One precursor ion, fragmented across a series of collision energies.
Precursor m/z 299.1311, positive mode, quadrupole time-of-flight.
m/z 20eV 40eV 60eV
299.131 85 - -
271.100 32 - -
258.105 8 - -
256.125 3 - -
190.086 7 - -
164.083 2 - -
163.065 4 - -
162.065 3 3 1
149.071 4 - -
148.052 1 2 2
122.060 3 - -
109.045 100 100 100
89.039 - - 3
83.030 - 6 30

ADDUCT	[M+H]+
FRAGMENTS	271.100 C14H12FN4O+; 109.045 C7H6F+
FORMULA	C16H15FN4O
SMILES	o1nc(C)c2c(N(Cc3ccccc3F)C3CC3)ncnc12
NAME	N-cyclopropyl-N-[(2-fluorophenyl)methyl]-3-methyl-[1,2]oxazolo[5,4-d]pyrimidin-4-amine
